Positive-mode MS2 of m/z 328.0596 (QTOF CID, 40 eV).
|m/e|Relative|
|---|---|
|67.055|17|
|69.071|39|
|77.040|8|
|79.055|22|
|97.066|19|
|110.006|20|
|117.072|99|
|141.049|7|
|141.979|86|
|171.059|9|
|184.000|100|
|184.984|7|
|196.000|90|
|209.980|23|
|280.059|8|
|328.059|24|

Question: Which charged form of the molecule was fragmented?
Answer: [M+H]+
Question: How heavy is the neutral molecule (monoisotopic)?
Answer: 327.0511
Question: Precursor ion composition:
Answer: C13H15FN3O2S2+
Question: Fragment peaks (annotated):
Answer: 196.000 C7H6N3S2+, 117.072 C6H10FO+, 97.066 C6H9O+, 69.071 C5H9+, 67.055 C5H7+
Question: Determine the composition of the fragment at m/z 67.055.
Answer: C5H7+
Question: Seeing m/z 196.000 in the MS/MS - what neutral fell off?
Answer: C6H9FO2
Question: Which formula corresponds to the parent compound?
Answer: C13H14FN3O2S2
Question: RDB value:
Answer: 8
Question: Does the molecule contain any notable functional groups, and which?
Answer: amide; thiophene
Question: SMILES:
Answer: O=C(Nc1nc(-c2cccs2)ns1)C1(CF)CCOCC1
